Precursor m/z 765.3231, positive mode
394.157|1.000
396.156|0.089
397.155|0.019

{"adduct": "[2M+Na]+", "neutral_mass": "371.1667", "formula": "C20H25N3O2S", "precursor_ion": "C40H50N6NaO4S2+", "rdbe": "10", "instrument": "Bruker timsTOF Pro 2", "collision_energy": "20/40/60 eV combined", "ccs": "287.6"}
